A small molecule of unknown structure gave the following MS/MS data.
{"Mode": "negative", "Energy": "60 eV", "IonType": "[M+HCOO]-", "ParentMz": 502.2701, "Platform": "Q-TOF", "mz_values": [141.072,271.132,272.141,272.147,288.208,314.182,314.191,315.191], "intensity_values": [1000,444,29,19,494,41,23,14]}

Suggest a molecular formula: C29H35N3O2. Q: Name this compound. N-(1-benzylpiperidin-4-yl)-3-methyl-2-[2-(naphthalen-1-yl)acetamido]butanamide. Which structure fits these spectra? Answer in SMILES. c12ccccc1cccc2CC(=O)NC(C(=O)NC1CCN(Cc2ccccc2)CC1)C(C)C.
